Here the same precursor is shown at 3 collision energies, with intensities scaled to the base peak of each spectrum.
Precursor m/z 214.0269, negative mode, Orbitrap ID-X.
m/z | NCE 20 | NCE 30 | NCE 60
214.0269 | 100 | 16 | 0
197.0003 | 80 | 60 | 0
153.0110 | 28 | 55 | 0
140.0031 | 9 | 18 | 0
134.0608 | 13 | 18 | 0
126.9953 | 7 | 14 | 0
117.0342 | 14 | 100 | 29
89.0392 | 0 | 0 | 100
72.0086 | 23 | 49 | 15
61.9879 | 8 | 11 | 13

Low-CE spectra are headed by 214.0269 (C9H9ClNO3-); high-CE spectra are headed by 89.0392 (C7H5-).
ADDUCT: [M-H]-
FORMULA: C9H10ClNO3
NP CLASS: Amino acids and Peptides / Small peptides
SMILES: NC(Cc1ccc(O)c(Cl)c1)C(=O)O
NAME: 3-Chloro-L-tyrosine
